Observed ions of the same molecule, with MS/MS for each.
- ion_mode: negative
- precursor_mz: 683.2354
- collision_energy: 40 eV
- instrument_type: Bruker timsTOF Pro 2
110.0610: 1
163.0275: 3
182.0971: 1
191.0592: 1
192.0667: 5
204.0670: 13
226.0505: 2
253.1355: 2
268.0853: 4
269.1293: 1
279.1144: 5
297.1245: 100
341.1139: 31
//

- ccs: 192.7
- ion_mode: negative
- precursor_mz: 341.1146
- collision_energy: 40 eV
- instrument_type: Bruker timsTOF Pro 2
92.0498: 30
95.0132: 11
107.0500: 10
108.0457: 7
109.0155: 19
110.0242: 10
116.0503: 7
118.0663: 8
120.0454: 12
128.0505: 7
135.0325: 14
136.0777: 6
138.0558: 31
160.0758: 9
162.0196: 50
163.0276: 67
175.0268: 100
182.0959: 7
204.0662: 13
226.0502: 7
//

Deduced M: 342.1213 from 683.2354 as [2M-H]-, 342.1219 from 341.1146 as [M-H]-.
1. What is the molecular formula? C18H18N2O5
2. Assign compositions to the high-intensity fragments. from the [2M-H]- precursor, 341.1139 C18H17N2O5-, 297.1245 C17H17N2O3-, 279.1144 C17H15N2O2-, 204.0670 C11H10NO3-, 192.0667 C10H10NO3-
3. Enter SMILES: c1ccc(N2CCC(N(CC)C(=O)c3ccc(C(=O)O)o3)C2=O)cc1
